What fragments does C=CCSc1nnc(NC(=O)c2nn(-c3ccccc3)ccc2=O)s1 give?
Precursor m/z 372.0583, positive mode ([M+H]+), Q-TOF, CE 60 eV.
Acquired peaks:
STRONG:
116.050	171.056 [C10H7N2O+]	142.053 [C9H6N2+]
MEDIUM:
89.039	77.039 [C6H5+]
WEAK:
115.042	144.044	104.050
Ion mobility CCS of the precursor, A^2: 188.7
